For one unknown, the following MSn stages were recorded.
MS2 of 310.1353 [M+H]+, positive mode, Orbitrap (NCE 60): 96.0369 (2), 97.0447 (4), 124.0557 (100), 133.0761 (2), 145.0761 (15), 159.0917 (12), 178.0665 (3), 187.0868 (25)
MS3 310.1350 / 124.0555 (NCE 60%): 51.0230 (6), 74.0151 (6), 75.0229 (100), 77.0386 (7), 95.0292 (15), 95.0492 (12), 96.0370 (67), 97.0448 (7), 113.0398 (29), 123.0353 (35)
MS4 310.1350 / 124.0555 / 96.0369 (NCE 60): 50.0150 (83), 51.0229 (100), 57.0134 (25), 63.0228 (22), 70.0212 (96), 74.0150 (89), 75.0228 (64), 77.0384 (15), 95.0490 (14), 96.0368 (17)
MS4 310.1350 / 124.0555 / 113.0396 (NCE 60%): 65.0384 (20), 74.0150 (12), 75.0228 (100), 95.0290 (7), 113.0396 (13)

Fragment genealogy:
C18H17FN3O+, minus C11H10N2O gives C7H7FN+, minus CH2N gives C6H5F+
What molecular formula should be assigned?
C18H16FN3O
Report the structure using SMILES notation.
Cn1c(C2CC(=O)N(c3ccc(F)cc3)C2)nc2ccccc21
